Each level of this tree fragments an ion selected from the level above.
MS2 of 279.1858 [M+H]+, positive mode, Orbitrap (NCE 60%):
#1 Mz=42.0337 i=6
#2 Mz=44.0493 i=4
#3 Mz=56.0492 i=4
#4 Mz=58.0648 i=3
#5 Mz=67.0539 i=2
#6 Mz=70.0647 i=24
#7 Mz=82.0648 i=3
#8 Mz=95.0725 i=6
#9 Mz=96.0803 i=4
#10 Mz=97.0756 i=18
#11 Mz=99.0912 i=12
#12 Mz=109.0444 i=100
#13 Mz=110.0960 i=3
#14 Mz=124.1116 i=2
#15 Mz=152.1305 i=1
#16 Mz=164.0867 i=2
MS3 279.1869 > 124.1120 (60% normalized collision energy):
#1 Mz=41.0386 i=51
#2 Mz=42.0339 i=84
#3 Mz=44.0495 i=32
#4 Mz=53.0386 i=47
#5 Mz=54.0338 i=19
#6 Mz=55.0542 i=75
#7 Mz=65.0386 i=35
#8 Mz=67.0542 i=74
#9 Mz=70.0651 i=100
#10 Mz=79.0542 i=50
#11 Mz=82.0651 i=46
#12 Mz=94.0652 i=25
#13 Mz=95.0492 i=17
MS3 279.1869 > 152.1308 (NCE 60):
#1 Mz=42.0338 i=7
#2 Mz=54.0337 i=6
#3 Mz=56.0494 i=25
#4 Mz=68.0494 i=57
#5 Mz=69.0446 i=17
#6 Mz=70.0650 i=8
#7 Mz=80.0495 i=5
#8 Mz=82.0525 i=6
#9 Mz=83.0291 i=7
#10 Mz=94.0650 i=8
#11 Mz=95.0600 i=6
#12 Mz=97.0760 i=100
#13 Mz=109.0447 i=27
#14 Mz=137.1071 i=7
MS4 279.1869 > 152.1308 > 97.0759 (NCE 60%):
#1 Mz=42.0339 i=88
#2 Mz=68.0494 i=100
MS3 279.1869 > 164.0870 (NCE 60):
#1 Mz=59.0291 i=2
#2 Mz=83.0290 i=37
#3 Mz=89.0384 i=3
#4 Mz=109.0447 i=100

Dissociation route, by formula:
C16H24FN2O+ -(C8H10FNO)-> C8H14N+
C16H24FN2O+ -(C7H8FO)-> C9H16N2+ -(C4H7)-> C5H9N2+
C16H24FN2O+ -(C6H13NO)-> C10H11FN+
1. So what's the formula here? C16H23FN2O
2. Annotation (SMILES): OC(CN1CCN(Cc2ccccc2F)CC1)C1CC1
